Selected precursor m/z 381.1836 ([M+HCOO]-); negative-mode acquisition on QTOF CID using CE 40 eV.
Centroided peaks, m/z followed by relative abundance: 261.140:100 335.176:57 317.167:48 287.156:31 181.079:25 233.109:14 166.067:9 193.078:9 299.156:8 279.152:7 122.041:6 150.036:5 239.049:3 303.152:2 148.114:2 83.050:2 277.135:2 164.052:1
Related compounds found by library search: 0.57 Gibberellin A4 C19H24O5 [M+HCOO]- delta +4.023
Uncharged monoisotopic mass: 336.1849
Formulas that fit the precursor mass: C18H25FN2O3 (+1.4 ppm), C15H30Cl2N4 (+1.9 ppm), C12H26FN6O2P (+4.5 ppm), C10H24N8O5 (-4.7 ppm); 30 CHNOPSFCl formulas within 10 ppm
Anyone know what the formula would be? C18H25FN2O3
Peak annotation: 335.176 C18H24FN2O3-; 317.167 C18H22FN2O2-; 287.156 C17H20FN2O-; 261.140 C15H18FN2O-; 181.079 C9H10FN2O-
Please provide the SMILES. O=C(CN1CCCC1C1COCCC1O)NCc1ccc(F)cc1
